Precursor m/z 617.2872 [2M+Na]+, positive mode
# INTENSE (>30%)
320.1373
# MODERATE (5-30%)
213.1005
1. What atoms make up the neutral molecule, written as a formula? C17H19N3O2
2. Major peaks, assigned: 320.1373 C17H19N3NaO2+; 213.1005 C11H14N2NaO+
3. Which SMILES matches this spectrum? Cc1cc[nH]c1C(=O)N1CC(C)C(=O)N(C)c2ccccc21
4. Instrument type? Bruker timsTOF Pro 2
5. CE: 20/40/60 eV combined
6. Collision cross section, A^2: 239.4
